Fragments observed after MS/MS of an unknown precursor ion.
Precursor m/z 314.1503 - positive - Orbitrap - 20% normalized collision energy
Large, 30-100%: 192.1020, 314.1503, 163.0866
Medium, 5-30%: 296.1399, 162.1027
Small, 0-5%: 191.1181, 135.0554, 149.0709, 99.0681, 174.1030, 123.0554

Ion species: [M+H]+. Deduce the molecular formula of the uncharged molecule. C17H19N3O3. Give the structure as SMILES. O=C(COc1ccccc1)NCCCNC(=O)c1ccccn1.
